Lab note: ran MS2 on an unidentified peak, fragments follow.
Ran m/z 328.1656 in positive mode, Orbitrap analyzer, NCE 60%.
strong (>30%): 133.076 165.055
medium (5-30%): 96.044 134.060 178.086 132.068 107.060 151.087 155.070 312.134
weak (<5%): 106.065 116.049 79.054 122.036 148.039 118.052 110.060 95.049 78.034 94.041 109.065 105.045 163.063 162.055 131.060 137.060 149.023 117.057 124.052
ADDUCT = [M+H]+
FORMULA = C18H21N3O3
SMILES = c1(OC)ccc(C(=O)N(C)C2CN(c3ccccn3)C2)cc1OC
